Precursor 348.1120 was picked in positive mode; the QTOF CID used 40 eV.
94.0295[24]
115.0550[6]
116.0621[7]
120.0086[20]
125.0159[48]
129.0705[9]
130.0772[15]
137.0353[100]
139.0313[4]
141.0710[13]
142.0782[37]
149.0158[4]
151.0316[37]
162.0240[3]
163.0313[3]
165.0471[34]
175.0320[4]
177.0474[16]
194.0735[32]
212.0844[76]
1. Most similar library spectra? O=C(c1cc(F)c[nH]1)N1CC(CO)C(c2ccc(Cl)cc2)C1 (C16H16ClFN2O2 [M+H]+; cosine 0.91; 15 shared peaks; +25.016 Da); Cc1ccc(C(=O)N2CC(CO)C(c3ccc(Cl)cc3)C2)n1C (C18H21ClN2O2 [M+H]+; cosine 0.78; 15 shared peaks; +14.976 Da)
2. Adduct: [M+H]+
3. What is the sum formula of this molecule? C17H18ClN3O3
4. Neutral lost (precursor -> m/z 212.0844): C6H4N2O2
5. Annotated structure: NC(=O)c1c[nH]c(C(=O)N2CC(CO)C(c3ccc(Cl)cc3)C2)c1
